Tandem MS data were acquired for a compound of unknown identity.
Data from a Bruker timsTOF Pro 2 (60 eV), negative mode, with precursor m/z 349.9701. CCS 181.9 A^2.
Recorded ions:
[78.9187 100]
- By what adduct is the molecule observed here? [M-H]-
- Chemical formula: C11H14BrNO5S
- Elucidated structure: COc1ccc(S(=O)(=O)N(C)CCC(=O)O)c(Br)c1
